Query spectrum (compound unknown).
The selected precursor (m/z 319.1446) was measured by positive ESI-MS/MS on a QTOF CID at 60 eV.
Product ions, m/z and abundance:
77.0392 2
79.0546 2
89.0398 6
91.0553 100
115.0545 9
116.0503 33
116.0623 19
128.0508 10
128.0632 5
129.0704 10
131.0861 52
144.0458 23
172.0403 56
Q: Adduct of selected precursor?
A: [M+H]+
Q: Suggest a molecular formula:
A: C20H18N2O2
Q: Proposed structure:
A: CC1Cc2ccccc2C1NC(=O)c1c[nH]c2ccccc2c1=O
